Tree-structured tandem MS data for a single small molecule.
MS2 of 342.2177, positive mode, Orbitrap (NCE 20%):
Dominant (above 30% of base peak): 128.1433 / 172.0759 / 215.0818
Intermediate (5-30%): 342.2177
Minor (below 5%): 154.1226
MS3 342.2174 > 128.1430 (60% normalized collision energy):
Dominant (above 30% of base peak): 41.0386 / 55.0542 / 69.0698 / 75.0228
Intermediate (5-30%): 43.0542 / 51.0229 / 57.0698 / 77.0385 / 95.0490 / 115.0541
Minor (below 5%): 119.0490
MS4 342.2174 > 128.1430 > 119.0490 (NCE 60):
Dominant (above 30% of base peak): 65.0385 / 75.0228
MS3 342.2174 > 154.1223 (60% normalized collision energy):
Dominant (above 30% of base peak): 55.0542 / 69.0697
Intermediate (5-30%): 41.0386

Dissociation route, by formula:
C20H28N3O2+ -(C12H10N2O2)-> C8H18N+
C20H28N3O2+ -(C11H12N2O)-> C9H16NO+
1. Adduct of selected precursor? [M+H]+
2. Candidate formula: C20H27N3O2
3. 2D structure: CC(C)C1CCCN(C(=O)NCc2cc3ccccc3n(C)c2=O)C1
